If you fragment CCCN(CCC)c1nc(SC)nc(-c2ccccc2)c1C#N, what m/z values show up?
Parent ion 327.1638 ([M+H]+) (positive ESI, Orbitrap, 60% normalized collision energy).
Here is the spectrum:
| m/z | rel. int. | ion |
|---|---|---|
| 67.029 | 11 |  |
| 92.024 | 9 |  |
| 104.049 | 10 |  |
| 170.071 | 26 |  |
| 195.067 | 36 |  |
| 227.039 | 6 |  |
| 243.070 | 100 | C12H11N4S+ |
| 285.117 | 20 | C15H17N4S+ |
